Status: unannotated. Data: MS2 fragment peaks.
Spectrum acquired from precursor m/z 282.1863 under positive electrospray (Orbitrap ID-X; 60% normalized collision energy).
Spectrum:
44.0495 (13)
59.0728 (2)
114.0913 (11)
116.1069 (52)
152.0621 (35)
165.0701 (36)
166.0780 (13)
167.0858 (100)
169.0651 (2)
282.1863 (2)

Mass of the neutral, [M+H]+ basis: 282.1863 - 1.0073 = 281.1790 Da
Neutral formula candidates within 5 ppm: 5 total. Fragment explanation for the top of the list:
C16H24FNO2 -0.3 ppm, 29%
C9H24FN7S -2.7 ppm, 6%
C19H23NO +3.8 ppm, 100%
C13H25F2NO3 -4.4 ppm, 29%
Note: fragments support C19H23NO best. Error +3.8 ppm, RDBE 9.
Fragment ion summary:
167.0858 C13H11+, loss of C6H13NO
166.0780 C13H10+, loss of C6H14NO
165.0701 C13H9+, loss of C6H15NO
116.1069 C6H14NO+, loss of C13H10
114.0913 C6H12NO+, loss of C13H12
44.0495 C2H6N+, loss of C17H18O
Name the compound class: Benzenoids > Benzene and substituted derivatives > Diphenylmethanes
Conclusion: diphenylpyraline, C19H23NO, CN1CCC(OC(c2ccccc2)c2ccccc2)CC1.
Isomeric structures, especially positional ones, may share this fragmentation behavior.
